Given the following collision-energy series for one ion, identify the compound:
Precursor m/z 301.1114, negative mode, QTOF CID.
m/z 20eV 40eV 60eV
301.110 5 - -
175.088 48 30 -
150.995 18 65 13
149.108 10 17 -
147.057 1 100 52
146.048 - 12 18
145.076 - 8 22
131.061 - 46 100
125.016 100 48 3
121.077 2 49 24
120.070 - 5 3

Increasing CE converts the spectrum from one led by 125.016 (C7H6Cl-) to one led by 131.061 (C8H7N2-).
{"adduct": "[M-H]-", "formula": "C17H19ClN2O", "smiles": "CCNc1cc(C)ccc1NC(=O)Cc1ccc(Cl)cc1"}
